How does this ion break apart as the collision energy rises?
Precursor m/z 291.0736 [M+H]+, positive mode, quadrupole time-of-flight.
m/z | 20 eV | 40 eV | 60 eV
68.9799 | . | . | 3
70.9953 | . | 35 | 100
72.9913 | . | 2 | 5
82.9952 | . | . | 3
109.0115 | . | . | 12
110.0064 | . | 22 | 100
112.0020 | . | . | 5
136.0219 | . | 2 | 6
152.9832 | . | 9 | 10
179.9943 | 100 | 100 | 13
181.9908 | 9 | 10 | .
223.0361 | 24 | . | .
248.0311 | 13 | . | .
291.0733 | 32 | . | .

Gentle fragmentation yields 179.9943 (C8H6NS2+) as the main ion, while stronger fragmentation makes 110.0064 (C5H4NS+) the main ion.
Major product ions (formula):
223.0361 C10H11N2S2+, 179.9943 C8H6NS2+, 110.0064 C5H4NS+
Top-ranked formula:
C13H14N4S2
Candidate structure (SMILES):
c1csc(-c2nc(CNCCn3cccn3)cs2)c1
